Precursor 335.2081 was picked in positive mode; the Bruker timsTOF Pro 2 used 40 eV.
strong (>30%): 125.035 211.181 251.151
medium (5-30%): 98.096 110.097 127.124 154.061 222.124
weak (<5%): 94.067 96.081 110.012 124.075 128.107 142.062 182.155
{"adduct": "[M+H]+", "formula": "C17H26N4O3", "smiles": "COc1cc(C(=O)N2CCC3(CCN(C(=O)CC(C)C)C3)C2)n[nH]1"}
